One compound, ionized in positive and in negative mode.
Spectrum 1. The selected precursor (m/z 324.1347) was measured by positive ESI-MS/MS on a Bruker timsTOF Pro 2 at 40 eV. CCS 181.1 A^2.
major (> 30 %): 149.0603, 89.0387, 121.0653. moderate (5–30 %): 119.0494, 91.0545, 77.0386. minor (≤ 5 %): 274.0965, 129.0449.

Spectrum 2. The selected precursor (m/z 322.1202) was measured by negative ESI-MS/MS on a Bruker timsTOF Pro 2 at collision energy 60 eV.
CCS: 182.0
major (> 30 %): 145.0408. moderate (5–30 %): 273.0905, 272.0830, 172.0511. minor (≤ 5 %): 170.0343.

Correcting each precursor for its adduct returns 323.1274 from 324.1347 as [M+H]+; 323.1275 from 322.1202 as [M-H]-.
{"formula": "C18H17N3O3", "fragments": "from the [M-H]- precursor, 273.0905 C17H11N3O-; 272.0830 C17H10N3O-; 172.0511 C9H6N3O-; 145.0408 C8H5N2O-", "name": "3-(methoxymethyl)-N-[(4-oxo-3,4-dihydroquinazolin-2-yl)methyl]benzamide", "smiles": "COCc1cccc(C(=O)NCc2nc3ccccc3c(=O)[nH]2)c1"}
